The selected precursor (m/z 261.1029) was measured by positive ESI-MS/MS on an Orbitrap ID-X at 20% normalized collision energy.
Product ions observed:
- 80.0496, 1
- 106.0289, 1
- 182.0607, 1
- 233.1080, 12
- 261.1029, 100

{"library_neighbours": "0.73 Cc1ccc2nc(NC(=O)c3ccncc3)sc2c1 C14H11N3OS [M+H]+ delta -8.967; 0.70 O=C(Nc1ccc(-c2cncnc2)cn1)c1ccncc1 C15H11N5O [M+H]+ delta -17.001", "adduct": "[M+H]+", "neutral_mass": "260.0950", "candidate_formulas": "C17H12N2O (+2.5 ppm), C6H15ClF2N6O (-3.0 ppm), C9H13F5N2O (+3.2 ppm), C7H13FN8S (-4.5 ppm); 11 CHNOPSFCl formulas within 5 ppm", "formula": "C17H12N2O", "fragments": "233.1080 C16H13N2+", "smiles": "c1cccc2ccc(C=CC(=O)c3ccncc3)nc12"}
